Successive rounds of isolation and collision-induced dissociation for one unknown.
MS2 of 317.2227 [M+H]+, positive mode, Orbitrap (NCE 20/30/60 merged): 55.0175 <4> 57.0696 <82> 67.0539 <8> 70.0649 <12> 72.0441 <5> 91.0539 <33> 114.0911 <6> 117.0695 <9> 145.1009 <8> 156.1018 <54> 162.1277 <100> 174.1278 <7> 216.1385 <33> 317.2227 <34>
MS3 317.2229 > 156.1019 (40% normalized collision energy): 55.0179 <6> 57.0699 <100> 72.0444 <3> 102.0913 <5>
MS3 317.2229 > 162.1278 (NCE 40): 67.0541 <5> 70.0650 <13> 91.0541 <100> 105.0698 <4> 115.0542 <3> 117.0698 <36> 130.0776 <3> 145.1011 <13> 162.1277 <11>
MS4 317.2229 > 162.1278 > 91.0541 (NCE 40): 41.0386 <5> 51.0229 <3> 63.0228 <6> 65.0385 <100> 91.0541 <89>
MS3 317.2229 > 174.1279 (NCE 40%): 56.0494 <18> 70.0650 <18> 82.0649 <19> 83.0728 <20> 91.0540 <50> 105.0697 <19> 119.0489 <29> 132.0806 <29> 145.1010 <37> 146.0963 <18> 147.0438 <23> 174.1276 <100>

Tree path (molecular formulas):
C19H29N2O2+ -(C11H15N)-> C8H14NO2+
C19H29N2O2+ -(C8H13NO2)-> C11H16N+ -(C4H9N)-> C7H7+
C19H29N2O2+ -(C7H13NO2)-> C12H16N+
1. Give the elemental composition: C19H28N2O2
2. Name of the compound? N-[3-(2-benzylpyrrolidin-1-yl)-3-oxopropyl]-2,2-dimethylpropanamide
3. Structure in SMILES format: CC(C)(C)C(=O)NCCC(=O)N1CCCC1Cc1ccccc1
